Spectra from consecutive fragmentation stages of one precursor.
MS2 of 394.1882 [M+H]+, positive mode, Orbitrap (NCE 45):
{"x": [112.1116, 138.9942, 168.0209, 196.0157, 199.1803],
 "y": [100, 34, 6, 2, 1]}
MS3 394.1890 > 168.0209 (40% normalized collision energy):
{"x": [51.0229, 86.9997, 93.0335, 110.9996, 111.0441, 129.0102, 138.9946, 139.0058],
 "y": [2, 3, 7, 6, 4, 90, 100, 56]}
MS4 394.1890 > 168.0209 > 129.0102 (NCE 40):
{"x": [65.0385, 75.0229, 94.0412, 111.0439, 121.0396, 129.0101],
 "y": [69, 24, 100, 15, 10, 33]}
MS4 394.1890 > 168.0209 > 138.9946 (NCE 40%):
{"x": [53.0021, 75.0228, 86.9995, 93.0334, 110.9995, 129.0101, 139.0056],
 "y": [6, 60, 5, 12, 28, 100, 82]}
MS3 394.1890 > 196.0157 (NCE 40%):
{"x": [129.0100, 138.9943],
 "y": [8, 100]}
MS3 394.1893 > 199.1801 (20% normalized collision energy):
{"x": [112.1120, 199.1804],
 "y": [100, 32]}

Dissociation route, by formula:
C20H29ClN3O3+ -(C12H22N2O2)-> C8H7ClNO+ -(C2HN)-> C6H6ClO+
C20H29ClN3O3+ -(C12H22N2O2)-> C8H7ClNO+ -(CH3N)-> C7H4ClO+
C20H29ClN3O3+ -(C11H22N2O)-> C9H7ClNO2+
C20H29ClN3O3+ -(C9H6ClNO2)-> C11H23N2O+
{"formula": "C20H28ClN3O3", "smiles": "O=C(NCC(=O)N1CCC(CCN2CCOCC2)CC1)c1cccc(Cl)c1"}
